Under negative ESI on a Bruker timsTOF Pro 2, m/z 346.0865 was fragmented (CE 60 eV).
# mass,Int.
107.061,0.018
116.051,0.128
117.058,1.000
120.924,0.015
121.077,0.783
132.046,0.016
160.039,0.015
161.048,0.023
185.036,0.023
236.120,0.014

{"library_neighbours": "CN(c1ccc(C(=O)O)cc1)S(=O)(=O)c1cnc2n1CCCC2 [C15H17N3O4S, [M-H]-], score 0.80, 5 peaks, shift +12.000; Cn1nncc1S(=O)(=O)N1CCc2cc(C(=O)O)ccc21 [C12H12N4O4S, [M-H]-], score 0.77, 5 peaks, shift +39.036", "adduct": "[M-H]-", "formula": "C16H17N3O4S", "fragments": "121.077 C7H9N2-; 116.051 C8H6N-", "smiles": "Cn1nc(C2CC2)cc1S(=O)(=O)N1CCc2ccc(C(=O)O)cc21"}
